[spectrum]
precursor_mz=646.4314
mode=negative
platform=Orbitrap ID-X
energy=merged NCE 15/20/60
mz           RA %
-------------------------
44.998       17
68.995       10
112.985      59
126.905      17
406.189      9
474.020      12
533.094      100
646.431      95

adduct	[M+HCOO]-
neutral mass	601.4342
candidate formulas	C26H57F2N7O6 (-1.1 ppm), C27H58F3N7O2S (+1.2 ppm), C36H59NO6 (-1.7 ppm), C24H59N9O6S (+3.8 ppm), C31H59N3O8 (+5.0 ppm); 52 CHNOPSFCl formulas within 5 ppm
formula	C36H59NO6
fragments	44.998 CHO2-
smiles	C=C(C)C1CCC2(C(=O)OCC(N)(CO)CO)CCC3(C)C(CCC4C5(C)CCC(OC(C)=O)C(C)(C)C5CCC43C)C12
